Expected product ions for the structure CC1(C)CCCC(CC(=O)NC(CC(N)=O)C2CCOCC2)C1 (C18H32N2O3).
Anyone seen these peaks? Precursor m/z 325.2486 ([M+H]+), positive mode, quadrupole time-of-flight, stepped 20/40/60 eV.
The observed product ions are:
mz         int (%)
69.070     10.6
77.039     7.7
91.055     8.1
93.070     12.2
97.065     24.6
114.092    51.8
139.076    8.7
156.102    15.8
173.129    8.3
266.212    8.8
308.223    100.0
325.249    8.8
Ion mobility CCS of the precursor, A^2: 185.2
